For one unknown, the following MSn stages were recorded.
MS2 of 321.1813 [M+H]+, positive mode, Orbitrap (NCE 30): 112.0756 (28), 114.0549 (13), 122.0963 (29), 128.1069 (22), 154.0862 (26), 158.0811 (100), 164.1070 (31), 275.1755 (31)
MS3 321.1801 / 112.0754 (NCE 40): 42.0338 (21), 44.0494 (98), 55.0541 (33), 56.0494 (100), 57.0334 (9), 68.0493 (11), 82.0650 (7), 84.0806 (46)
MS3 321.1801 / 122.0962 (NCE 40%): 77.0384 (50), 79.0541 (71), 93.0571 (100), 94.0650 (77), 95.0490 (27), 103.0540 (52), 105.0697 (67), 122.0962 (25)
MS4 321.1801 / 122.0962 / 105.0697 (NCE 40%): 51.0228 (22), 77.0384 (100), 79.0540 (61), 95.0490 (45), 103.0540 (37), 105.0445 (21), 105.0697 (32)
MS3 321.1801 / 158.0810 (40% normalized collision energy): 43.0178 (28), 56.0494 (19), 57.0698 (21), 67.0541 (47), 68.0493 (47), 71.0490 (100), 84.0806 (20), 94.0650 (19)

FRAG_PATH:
C17H25N2O4+, minus C11H15NO3 gives C6H10NO+
C17H25N2O4+, minus C9H13NO4 gives C8H12N+, minus H3N gives C8H9+
C17H25N2O4+, minus C10H13NO gives C7H12NO3+
Composition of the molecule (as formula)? C17H24N2O4. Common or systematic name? 4-(2-ethylanilino)-4-oxo-2-(oxolan-2-ylmethylamino)butanoic acid. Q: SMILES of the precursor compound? CCc1ccccc1NC(=O)CC(NCC1CCCO1)C(=O)O.
